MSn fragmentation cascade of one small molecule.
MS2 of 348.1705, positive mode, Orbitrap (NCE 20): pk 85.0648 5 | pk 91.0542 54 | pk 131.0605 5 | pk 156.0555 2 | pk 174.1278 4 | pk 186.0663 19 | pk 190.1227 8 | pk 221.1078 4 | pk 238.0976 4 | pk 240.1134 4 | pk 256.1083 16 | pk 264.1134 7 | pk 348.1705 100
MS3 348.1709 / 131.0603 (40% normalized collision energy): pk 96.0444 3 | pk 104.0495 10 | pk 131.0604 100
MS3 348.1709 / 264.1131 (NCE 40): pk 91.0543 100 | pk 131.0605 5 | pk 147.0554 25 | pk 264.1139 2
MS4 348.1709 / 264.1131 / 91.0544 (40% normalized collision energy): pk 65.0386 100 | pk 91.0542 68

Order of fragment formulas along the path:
C21H22N3O2+, minus C13H15NO2 gives C8H7N2+
C21H22N3O2+, minus C5H8O gives C16H14N3O+, minus C9H7N3O gives C7H7+
Adduct: [M+H]+
Formula: C21H21N3O2
Smiles: O=C(c1nccc2cccnc12)N(Cc1ccccc1)CC1CCCO1
